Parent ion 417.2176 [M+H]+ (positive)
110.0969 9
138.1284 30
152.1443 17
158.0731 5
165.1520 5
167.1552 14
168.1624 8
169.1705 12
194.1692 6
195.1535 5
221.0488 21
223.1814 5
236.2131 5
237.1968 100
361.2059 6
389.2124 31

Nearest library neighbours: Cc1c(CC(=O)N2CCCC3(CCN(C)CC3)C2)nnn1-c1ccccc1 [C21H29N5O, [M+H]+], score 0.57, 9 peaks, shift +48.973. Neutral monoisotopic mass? 416.2091. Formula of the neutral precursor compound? C21H29ClN6O. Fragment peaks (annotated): 237.1968 C14H25N2O+, 194.1692 C13H22O+, 169.1705 C10H21N2+, 168.1624 C10H20N2+, 167.1552 C10H19N2+, 152.1443 C10H18N+, 138.1284 C9H16N+, 110.0969 C7H12N+. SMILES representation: CCC(C(=O)N1CCCC2(CCN(C)CC2)C1)n1nnc(-c2ccc(Cl)cc2)n1. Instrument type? Bruker timsTOF Pro 2. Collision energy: 40 eV. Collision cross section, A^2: 209.2.
